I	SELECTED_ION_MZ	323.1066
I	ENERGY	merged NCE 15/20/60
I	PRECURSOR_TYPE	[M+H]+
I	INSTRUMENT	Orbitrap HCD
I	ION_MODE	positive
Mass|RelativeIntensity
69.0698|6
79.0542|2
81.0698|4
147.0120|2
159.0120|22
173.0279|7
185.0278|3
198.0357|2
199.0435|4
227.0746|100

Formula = C15H16ClFN4O
Smiles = Fc1cc(Cl)cnc1N1CCC(COc2ncccn2)CC1
